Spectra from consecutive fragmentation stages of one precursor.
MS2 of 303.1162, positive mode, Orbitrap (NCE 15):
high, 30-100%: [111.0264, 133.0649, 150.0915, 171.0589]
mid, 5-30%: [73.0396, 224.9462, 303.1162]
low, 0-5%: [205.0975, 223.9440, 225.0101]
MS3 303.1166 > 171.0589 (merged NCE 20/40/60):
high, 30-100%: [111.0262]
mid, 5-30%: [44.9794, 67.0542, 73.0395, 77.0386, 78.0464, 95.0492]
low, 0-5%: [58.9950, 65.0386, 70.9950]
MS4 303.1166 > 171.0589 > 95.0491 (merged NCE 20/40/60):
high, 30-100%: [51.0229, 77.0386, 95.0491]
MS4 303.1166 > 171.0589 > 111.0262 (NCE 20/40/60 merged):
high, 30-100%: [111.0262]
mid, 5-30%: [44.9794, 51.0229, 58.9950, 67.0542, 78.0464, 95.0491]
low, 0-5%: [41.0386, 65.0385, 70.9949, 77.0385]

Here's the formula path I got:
C16H19N2O2S+ -(C9H8O)-> C7H11N2OS+ -(CH4N2O)-> C6H7S+
Question: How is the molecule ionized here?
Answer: [M+H]+
Question: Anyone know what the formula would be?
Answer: C16H18N2O2S
Question: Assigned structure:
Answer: Cc1ccc(CNC(=O)NC2c3ccccc3CC2O)s1
